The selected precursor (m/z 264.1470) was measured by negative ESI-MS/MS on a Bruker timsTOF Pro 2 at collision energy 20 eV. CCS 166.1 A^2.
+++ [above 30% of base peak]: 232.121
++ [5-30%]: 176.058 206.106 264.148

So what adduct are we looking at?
[M-H]-
Monoisotopic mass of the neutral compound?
265.1539
Which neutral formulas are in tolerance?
C12H19N5O2 (+1.5 ppm), C9H20FN5O3 (-2.8 ppm), C11H23NO6 (+6.6 ppm); 7 CHNOPSFCl formulas within 10 ppm
Formula:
C12H19N5O2
Give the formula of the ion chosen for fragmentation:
C12H18N5O2-
Fragmentation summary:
232.121 C11H14N5O-, 206.106 C9H12N5O-, 176.058 C7H6N5O-
Substructures:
methoxy, pyrazole, pyrimidine
Please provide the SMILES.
COCCN(CC(C)C)c1nc(=O)c2cn[nH]c2[nH]1
